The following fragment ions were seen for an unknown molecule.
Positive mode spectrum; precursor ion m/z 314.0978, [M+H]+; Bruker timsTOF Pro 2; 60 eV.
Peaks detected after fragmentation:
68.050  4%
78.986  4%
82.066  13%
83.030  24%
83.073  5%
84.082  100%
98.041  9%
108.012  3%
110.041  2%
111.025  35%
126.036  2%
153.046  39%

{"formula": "C13H16FN3O3S", "smiles": "CS(=O)(=O)N1CCC(Nc2nc3cc(F)ccc3o2)CC1"}
